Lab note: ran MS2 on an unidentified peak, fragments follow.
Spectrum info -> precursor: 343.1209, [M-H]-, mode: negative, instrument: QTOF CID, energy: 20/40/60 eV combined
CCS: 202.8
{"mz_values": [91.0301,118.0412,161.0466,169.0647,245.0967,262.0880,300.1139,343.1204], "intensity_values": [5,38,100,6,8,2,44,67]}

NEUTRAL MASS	344.1273
PRECURSOR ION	C20H15N4O2-
FRAGMENTS	169.0647 C12H9O-, 161.0466 C7H5N4O-, 118.0412 C6H4N3-
FORMULA	C20H16N4O2
RDBE	15
GROUPS	amide; phenol; benzene ring; pyridine
SMILES	O=C(NCc1ccc(-c2ccc(O)cc2)cc1)c1ccc2nncn2c1
